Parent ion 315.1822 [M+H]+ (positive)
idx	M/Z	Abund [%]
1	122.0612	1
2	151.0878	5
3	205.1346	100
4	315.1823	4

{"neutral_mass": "314.1743", "candidate_formulas": "C11H28Cl2N6 (-1.0 ppm), C17H22N4O2 (+2.1 ppm), C12H23ClN8 (+4.8 ppm), C11H24F2N4O4 (-5.2 ppm); 28 CHNOPSFCl formulas within 10 ppm", "formula": "C17H22N4O2", "smiles": "COc1cccc(CN2CCC(Oc3ncc(C)cn3)CC2)n1", "name": "2-({1-[(6-methoxypyridin-2-yl)methyl]piperidin-4-yl}oxy)-5-methylpyrimidine", "instrument": "Bruker timsTOF Pro 2", "collision_energy": "20 eV", "ccs": "179.1"}
